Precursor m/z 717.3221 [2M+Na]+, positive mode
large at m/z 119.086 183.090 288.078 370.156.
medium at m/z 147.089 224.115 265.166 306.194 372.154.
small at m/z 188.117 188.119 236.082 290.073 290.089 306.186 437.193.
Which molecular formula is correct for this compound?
C18H25N3O2S
Connectivity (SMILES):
Cc1cc(C)cc(CS(=O)(=O)c2nnc(C)n2C2CCCCC2)c1
Which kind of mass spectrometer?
Bruker timsTOF Pro 2
Which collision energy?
60 eV
CCS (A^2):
266.2
